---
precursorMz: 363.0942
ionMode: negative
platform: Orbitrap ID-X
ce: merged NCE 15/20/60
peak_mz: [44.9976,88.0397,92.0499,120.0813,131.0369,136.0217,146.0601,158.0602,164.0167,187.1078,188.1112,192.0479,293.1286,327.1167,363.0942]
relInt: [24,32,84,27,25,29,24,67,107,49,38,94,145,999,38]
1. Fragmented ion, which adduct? [M+Cl]-
2. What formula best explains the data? C18H20N2O2S
3. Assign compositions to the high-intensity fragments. 327.1167 C18H19N2O2S-, 192.0479 C10H10NOS-, 164.0167 C8H6NOS-, 92.0499 C6H6N-
4. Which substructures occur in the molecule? amide, thioether, benzene ring
5. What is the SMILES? Cc1ccc(NC(=O)CSCC(=O)Nc2ccccc2)c(C)c1
